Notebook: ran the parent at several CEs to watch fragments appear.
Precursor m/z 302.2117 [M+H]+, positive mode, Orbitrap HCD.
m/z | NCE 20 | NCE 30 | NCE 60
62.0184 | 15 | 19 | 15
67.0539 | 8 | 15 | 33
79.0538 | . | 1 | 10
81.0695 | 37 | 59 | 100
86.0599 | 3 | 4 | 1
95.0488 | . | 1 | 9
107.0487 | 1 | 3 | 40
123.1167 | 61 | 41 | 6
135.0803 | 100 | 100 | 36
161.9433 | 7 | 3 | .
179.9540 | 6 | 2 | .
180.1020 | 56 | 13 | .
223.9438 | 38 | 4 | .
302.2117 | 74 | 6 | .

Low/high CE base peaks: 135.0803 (C9H11O+) / 81.0695 (C6H9+).
- Major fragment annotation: 180.1020 C10H14NO2+; 135.0803 C9H11O+; 123.1167 C9H15+; 107.0487 C7H7O+; 81.0695 C6H9+; 79.0538 C6H7+; 67.0539 C5H7+
- Identify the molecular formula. C19H27NO2
- Top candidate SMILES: CCC(Oc1ccccc1)C(=O)NC(C)C1CC2CCC1C2
